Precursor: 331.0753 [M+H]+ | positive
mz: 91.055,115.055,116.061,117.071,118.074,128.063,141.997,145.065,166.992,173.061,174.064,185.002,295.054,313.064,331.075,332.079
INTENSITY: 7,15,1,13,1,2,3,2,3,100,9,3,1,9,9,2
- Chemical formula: C16H14N2O4S
- What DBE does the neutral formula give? 11
- Deduced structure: Cc1c(C(=O)NCc2nc(C(=O)O)cs2)oc2c(C)cccc12
- Instrument: Bruker timsTOF Pro 2
- Which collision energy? stepped 20/40/60 eV
